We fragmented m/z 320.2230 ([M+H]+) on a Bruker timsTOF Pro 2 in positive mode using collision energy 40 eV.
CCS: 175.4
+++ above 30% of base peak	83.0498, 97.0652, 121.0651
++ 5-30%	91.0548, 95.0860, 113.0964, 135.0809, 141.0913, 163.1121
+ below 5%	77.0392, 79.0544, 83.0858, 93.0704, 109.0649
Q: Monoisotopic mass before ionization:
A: 319.2147
Q: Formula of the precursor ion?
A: C19H30NO3+
Q: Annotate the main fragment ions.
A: 141.0913 C8H13O2+; 121.0651 C8H9O+; 113.0964 C7H13O+; 97.0652 C6H9O+; 83.0498 C5H7O+
Q: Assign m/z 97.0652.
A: C6H9O+
Q: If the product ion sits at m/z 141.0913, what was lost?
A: C11H17NO
Q: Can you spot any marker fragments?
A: 91.0548 = benzyl/tropylium
Q: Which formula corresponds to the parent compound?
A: C19H29NO3
Q: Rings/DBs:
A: 6
Q: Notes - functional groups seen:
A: amide, methoxy, benzene ring
Q: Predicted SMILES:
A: COc1cccc(CC(C)(C)NC(=O)C(C)C2CCOCC2)c1
